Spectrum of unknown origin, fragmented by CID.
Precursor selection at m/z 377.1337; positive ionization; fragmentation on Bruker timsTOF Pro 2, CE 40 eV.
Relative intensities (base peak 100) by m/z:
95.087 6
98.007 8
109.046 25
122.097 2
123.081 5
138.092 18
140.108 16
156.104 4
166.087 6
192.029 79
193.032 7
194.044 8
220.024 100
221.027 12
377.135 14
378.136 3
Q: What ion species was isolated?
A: [M+H]+
Q: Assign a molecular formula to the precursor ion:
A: C19H22FN2O3S+
Q: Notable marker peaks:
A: 109.046 = fluorobenzyl
Q: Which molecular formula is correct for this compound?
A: C19H21FN2O3S
Q: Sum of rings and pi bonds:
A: 10
Q: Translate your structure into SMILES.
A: O=C(O)CCC1CCCCN1C(=O)c1cnc(Cc2ccc(F)cc2)s1
